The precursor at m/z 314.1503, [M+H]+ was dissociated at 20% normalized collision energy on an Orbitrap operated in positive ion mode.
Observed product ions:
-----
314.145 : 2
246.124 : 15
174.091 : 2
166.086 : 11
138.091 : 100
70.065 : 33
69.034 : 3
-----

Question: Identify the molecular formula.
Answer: C17H19N3O3
Question: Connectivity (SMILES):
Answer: COc1ccc(-c2noc(C3CCCN3C(=O)C3CC3)n2)cc1
Question: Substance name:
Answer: 5-(1-CYCLOPROPANECARBONYLPYRROLIDIN-2-YL)-3-(4-METHOXYPHENYL)-1,2,4-OXADIAZOLE
